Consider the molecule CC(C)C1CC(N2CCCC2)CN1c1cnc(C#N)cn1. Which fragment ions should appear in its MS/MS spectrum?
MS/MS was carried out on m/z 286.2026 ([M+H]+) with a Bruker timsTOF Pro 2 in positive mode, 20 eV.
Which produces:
mz,intensity
84.0815,92
147.0670,75
215.1298,36
216.1250,999
286.2034,454
